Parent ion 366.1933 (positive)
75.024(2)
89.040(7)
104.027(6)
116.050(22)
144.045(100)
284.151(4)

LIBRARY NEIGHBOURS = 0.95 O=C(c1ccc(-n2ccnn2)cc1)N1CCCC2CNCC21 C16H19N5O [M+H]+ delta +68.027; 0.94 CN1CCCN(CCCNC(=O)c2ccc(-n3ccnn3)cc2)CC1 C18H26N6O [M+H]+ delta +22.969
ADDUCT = [M+H]+
CANDIDATE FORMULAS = C15H26F3N5S (-0.2 ppm), C18H28N3O3P (-2.2 ppm), C20H23N5O2 (+2.3 ppm), C12H24F5N5O2 (+2.8 ppm), C14H28ClN5O4 (+8.3 ppm); 40 CHNOPSFCl formulas within 10 ppm
FORMULA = C20H23N5O2
PRECURSOR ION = C20H24N5O2+
SMILES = C1CCC1C(=O)N1CC2CN(C(=O)c3ccc(-n4ccnn4)cc3)CC2C1
INSTRUMENT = Bruker timsTOF Pro 2
COLLISION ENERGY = 40 eV
CCS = 190.6
